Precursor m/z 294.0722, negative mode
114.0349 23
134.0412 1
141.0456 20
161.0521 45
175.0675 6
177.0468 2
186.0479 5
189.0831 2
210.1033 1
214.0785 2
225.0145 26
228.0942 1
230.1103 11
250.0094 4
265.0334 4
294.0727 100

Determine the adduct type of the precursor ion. [M-H]-. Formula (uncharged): C13H14FN3O2S. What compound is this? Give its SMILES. CC1(NS(=O)(=O)c2ccc(-n3cccn3)c(F)c2)CC1. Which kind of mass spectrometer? Bruker timsTOF Pro 2. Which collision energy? 20/40/60 eV combined. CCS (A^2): 165.5.
